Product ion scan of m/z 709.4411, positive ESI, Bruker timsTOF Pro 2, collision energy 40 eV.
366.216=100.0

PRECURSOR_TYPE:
[2M+Na]+
Chemical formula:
C20H29N3O2
Which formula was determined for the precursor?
C40H58N6NaO4+
